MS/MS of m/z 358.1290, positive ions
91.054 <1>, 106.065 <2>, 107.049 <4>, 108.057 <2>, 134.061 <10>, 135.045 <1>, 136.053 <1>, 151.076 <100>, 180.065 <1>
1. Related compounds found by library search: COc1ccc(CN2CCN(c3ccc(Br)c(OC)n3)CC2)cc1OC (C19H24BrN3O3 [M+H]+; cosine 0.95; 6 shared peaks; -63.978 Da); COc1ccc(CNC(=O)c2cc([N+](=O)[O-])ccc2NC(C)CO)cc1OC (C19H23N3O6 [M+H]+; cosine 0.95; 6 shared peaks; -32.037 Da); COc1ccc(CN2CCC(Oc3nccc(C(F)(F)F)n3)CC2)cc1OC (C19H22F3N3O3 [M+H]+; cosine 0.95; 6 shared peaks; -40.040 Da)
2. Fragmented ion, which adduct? [M+H]+
3. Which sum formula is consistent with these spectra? C19H19NO6
4. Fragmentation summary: 151.076 C9H11O2+; 134.061 C8H8NO+; 107.049 C7H7O+
5. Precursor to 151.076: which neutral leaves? C10H9NO4
6. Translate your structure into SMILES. COc1ccc(CC(=O)N2CC(C(=O)O)Oc3ccccc32)cc1OC
7. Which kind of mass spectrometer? Bruker timsTOF Pro 2
8. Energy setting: 40 eV
9. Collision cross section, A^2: 182.4
